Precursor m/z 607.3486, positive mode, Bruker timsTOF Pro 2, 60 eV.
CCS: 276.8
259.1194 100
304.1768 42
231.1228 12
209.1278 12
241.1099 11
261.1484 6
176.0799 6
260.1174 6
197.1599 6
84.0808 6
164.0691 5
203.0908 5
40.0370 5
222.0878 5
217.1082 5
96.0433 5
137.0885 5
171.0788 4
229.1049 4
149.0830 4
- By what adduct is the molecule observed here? [2M+H]+
- Uncharged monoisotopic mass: 303.1695
- Anyone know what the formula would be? C15H21N5O2
- Assign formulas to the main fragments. 304.1768 C15H22N5O2+; 259.1194 C13H15N4O2+; 231.1228 C12H15N4O+
- Tentative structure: Cc1nnc2n1CC(CN(C)C)N(C(=O)Cc1ccoc1)C2
